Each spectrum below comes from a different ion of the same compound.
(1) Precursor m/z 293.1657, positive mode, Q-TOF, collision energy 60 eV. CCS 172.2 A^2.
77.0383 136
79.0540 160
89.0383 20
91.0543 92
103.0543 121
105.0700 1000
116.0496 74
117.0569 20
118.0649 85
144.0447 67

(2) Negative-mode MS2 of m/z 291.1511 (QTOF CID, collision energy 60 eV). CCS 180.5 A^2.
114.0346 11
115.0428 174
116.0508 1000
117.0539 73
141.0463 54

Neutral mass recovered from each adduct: 292.1584 from 293.1657 as [M+H]+, 292.1584 from 291.1511 as [M-H]-.
1. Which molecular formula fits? C19H20N2O
2. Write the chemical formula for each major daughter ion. from the [M-H]- precursor, 141.0463 C9H5N2-, 116.0508 C8H6N-, 115.0428 C8H5N-
3. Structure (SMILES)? CCC(NC(=O)c1c[nH]c2ccccc12)c1ccc(C)cc1
4. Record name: N-[1-(4-methylphenyl)propyl]-1H-indole-3-carboxamide
